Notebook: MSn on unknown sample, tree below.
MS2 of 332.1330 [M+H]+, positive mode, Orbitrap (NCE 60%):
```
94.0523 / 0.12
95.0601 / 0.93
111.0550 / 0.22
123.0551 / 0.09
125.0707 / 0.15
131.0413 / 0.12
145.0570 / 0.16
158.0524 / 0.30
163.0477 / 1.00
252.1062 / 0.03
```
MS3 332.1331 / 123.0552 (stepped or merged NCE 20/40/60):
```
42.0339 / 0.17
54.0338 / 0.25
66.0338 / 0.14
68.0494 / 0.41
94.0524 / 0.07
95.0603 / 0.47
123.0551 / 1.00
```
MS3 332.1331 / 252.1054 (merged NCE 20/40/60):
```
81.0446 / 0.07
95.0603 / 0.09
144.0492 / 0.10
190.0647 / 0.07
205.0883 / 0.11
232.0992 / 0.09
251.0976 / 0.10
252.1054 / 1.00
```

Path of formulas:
C13H17F3N5O2+, minus C7H10F3N3O gives C6H7N2O+
C13H17F3N5O2+, minus C2H5FO2 gives C11H12F2N5+
FORMULA	C13H16F3N5O2
SMILES	c1(C(F)(F)F)cc(CNC(=O)C(OC)c2cnn(C)c2)n(C)n1
